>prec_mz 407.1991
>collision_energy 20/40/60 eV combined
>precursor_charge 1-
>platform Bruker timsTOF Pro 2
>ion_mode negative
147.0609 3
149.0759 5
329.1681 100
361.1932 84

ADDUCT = [M+HCOO]-
FORMULA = C20H27FN2O3
SMILES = COCCC(=O)N1CCC(NC(=O)C2(Cc3ccc(F)cc3)CC2)CC1
